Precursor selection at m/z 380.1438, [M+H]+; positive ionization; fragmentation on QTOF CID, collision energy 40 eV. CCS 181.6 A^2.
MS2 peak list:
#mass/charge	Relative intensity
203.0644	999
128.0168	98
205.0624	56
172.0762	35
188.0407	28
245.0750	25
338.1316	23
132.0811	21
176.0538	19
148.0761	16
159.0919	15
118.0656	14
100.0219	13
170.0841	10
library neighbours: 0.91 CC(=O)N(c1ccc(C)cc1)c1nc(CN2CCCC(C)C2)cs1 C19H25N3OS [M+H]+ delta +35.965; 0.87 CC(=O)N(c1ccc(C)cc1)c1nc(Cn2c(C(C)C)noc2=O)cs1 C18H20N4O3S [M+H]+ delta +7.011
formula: C21H21N3O2S
groups: amide; aniline nitrogen; benzene ring; thiazole
smiles: CC(=O)N(c1ccc(C)cc1)c1nc(CN2CCOc3ccccc32)cs1
